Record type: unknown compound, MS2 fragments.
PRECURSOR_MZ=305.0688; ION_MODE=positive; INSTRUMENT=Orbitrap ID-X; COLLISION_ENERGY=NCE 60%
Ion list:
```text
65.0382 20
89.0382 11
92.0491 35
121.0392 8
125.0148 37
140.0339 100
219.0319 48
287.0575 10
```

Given [M+H]+, one obtains M = 305.0688 - 1.0073 = 304.0615 Da.
Filtering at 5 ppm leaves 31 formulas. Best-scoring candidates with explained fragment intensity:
C15H13ClN2O3 +0.2 ppm, 100%
C14H13N2O4P +0.8 ppm, 100%
C10H10F2N4O5 -1.3 ppm, 100%
C13H9FN4O4 +2.4 ppm, 100%
C10H14Cl2N6O +3.0 ppm, 100%
Spectrum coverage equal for C15H13ClN2O3 and C14H13N2O4P. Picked C15H13ClN2O3, +0.2 ppm, RDBE 10.
Main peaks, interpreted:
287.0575 C15H12ClN2O2+, loss of water (H2O)
125.0148 C7H6Cl+, loss of C8H8N2O3; chlorobenzyl
121.0392 C6H5N2O+, loss of C9H9ClO2
92.0491 C6H6N+, loss of C9H8ClNO3
89.0382 C7H5+, loss of C8H9ClN2O3
Likely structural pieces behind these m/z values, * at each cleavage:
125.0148 *c1ccc(C)c(Cl)c1
121.0392 *NC(=O)c1cccc(*)n1
89.0382 *c1ccc(C)c(*)c1
It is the C15H13ClN2O3 compound drawn as COC(=O)c1cccc(C(=O)Nc2ccc(C)c(Cl)c2)n1.
Closely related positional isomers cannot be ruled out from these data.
